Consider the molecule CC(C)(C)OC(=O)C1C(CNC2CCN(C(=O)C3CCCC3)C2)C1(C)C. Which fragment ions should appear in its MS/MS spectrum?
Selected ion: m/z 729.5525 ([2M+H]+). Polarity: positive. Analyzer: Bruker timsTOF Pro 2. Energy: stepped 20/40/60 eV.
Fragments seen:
	309.2176=100
	365.2804=93
	195.1497=76
	291.2072=65
	183.1498=12
	87.0922=3
	213.1599=2
Collision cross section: 269.9
